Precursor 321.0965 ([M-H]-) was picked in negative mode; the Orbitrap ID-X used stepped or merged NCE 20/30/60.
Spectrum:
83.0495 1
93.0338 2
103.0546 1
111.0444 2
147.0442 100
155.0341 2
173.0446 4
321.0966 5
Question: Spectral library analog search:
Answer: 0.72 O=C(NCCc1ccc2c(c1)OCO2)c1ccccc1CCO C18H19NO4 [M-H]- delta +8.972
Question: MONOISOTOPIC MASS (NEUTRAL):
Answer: 322.1053
Question: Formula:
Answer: C16H18O7
Question: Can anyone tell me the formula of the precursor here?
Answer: C16H17O7-
Question: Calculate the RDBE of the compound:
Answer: 8
Question: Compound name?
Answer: 5-O-Cinnamoylquinic acid
Question: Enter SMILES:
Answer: O=C(C=Cc1ccccc1)OC1CC(O)(C(=O)O)CC(O)C1O
